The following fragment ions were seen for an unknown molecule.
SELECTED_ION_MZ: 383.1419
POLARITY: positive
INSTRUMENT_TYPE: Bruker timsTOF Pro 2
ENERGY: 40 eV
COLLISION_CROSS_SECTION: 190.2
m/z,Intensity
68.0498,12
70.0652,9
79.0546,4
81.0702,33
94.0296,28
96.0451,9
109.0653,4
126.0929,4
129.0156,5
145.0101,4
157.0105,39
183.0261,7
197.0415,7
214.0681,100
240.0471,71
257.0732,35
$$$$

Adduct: [M+H]+
Neutral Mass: 382.1340
Formula: C18H20F2N2O5
Groups: carboxylic acid; urea; benzene ring; pyrrolidine; aryl fluoride
Smiles: O=C(O)C1CCC(NC(=O)N2CC3Oc4c(F)ccc(F)c4OC3C2)CC1
